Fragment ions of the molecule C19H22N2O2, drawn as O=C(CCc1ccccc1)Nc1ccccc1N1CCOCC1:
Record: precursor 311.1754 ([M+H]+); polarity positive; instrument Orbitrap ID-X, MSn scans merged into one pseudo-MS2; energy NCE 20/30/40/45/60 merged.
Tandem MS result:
51.023 17 C4H3+
65.038 9
77.038 8 C6H5+
79.054 10 C6H7+
91.054 19 C7H7+
93.057 8 C6H7N+
95.049 16
105.070 84 C8H9+
106.065 9 C7H8N+
107.060 9 C6H7N2+
133.076 16 C8H9N2+
147.091 16 C9H11N2+
158.084 11 C10H10N2+
179.118 84 C10H15N2O+
188.094 29 C11H12N2O+
311.175 100 C19H23N2O2+
